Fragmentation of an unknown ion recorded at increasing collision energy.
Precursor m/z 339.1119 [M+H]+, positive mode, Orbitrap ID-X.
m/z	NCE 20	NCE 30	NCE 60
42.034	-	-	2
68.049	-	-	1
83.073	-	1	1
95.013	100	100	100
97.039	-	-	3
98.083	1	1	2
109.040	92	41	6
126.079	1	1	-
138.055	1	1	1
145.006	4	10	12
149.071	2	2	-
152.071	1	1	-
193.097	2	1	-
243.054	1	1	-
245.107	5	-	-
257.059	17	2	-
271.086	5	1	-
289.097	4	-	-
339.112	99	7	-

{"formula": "C14H18N4O4S", "smiles": "Cn1cc(S(=O)(=O)N2CCCN(C(=O)c3ccco3)CC2)cn1"}
